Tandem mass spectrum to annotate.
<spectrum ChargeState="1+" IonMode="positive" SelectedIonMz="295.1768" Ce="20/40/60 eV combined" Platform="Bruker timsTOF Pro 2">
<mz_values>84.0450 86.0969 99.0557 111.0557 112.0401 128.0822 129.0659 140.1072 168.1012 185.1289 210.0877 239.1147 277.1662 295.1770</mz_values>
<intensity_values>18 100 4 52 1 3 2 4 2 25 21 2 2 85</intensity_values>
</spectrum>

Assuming [M+H]+, subtracting the adduct gives 295.1768 - 1.0073 = 294.1695 Da for the neutral.
Neutral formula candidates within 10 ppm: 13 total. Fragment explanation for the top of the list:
C14H22N4O3 +1.1 ppm, 100%
C8H23N8O2P +4.6 ppm, 100%
C12H21F3N4O +9.4 ppm, 78%
Rather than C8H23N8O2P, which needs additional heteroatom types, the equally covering C14H22N4O3 is selected (+1.1 ppm, RDBE 6).
Product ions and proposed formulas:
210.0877 C9H12N3O3+, loss of C5H11N
185.1289 C9H17N2O2+, loss of C5H6N2O
140.1072 C8H14NO+, loss of C6H9N3O2
128.0822 C5H10N3O+, loss of C9H13NO2
111.0557 C5H7N2O+, loss of C9H16N2O2
99.0557 C4H7N2O+, loss of C10H16N2O2
86.0969 C5H12N+, loss of C9H11N3O3
84.0450 C4H6NO+, loss of C10H17N3O2
Annotated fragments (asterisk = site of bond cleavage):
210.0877 *C(=O)CC(*)C(=O)NCCc1nc(C)no1
185.1289 *NC(=O)C1CC(=O)N(CC(C)C)C1
140.1072 *C1CC(=O)N(CC(C)C)C1
128.0822 *NCCc1nc(C)no1
The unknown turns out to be N-[2-(3-methyl-1,2,4-oxadiazol-5-yl)ethyl]-1-(2-methylpropyl)-5-oxopyrrolidine-3-carboxamide; its formula is C14H22N4O3 and its SMILES is Cc1noc(CCNC(=O)C2CC(=O)N(CC(C)C)C2)n1.
